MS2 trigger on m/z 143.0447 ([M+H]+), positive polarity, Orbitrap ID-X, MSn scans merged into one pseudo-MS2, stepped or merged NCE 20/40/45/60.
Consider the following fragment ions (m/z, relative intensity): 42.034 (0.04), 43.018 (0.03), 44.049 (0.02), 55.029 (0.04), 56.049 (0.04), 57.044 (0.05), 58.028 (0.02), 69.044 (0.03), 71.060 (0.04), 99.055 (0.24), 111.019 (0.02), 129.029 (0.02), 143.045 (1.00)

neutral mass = 142.0378
precursor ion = C5H7N2O3+
fragments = 99.055 C4H7N2O+; 71.060 C3H7N2+; 57.044 C2H5N2+; 55.029 C2H3N2+
neutral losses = CO2 (carbon dioxide) to 99.055
formula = C5H6N2O3
rdbe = 4
groups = carboxylic acid, imidazole
smiles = Cn1c(C(=O)O)c[nH]c1=O
